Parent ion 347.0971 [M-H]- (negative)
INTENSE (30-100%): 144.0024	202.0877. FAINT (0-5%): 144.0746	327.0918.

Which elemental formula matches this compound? C18H18ClFN2O2
What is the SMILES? c1cccc(C(C)NC(=O)CCC(=O)Nc2cccc(Cl)c2F)c1
Chemical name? N-(3-chloro-2-fluorophenyl)-N'-(1-phenylethyl)butanediamide
Instrument: Bruker timsTOF Pro 2
Energy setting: 20 eV
CCS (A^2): 179.4
